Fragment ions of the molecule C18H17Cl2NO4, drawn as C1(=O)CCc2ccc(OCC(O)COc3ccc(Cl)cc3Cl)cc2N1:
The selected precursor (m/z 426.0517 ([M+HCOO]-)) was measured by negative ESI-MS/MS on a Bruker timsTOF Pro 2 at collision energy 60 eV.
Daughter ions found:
strong, >30%: m/z 160.957 [C6H3Cl2O-]
medium, 5-30%: m/z 120.045 [C7H6NO-], 124.980 [C6H2ClO-], 133.053 [C8H7NO-], 160.041 [C9H6NO2-], 161.048, 162.056 [C9H8NO2-]
